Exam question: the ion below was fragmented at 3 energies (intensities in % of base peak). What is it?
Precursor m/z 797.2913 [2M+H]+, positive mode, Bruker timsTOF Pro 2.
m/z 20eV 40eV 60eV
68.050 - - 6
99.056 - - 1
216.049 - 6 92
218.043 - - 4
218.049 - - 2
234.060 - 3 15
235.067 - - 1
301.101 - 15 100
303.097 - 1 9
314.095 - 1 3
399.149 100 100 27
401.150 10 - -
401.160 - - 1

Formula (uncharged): C20H22N4O3S. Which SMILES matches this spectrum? CCc1nnc(C2CC(O)CN2C(=O)c2csc(Cc3ccc(C)cc3)n2)o1.
